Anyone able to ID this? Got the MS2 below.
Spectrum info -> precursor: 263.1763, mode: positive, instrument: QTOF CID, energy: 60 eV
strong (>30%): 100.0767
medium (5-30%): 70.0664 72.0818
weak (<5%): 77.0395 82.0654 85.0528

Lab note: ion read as [M+H]+, so M = 263.1763 - 1.0073 = 262.1690 Da.
We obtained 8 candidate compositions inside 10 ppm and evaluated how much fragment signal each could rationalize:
C8H22N8S +0.8 ppm, 26%
C12H23FN2O3 -0.9 ppm, 100%
C15H22N2O2 +3.4 ppm, 100%
C8H19FN8O +9.3 ppm, 100%
C12H26N2O2S -9.4 ppm, 99%
Fragment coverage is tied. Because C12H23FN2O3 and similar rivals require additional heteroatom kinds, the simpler C15H22N2O2 is chosen (+3.4 ppm; RDBE 6).
Fragment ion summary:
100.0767 C5H10NO+, loss of C10H13NO; methylene-morpholinium
72.0818 C4H10N+, loss of C11H13NO2
70.0664 C4H8N+, loss of C11H15NO2
Cleavage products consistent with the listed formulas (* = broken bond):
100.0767 *C1COCCN1C
Everything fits 4-methyl-N-[4-(propan-2-yl)phenyl]morpholine-3-carboxamide, C15H22N2O2, SMILES CC(C)c1ccc(NC(=O)C2COCCN2C)cc1.
